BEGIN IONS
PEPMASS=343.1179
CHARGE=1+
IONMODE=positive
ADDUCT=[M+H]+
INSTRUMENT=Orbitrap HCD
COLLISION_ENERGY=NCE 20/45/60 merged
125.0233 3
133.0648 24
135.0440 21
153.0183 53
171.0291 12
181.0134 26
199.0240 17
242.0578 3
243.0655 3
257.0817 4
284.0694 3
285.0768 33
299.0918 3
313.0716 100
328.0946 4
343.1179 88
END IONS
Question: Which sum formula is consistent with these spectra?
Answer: C19H18O6
Question: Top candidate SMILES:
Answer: COc1ccc(-c2cc(=O)c3c(OC)cc(OC)c(OC)c3o2)cc1
Question: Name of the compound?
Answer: 6-Demethoxytangeretin
Question: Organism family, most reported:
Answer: Rutaceae
